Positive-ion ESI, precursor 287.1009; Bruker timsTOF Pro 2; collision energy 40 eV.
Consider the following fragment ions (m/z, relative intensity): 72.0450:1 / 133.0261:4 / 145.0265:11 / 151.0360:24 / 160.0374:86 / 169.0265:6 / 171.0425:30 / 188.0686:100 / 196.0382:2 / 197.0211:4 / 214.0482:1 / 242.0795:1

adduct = [M+H]+
formula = C13H13F3N2O2
smiles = CCN1C(=O)CC(C(N)=O)C1c1cc(F)c(F)c(F)c1
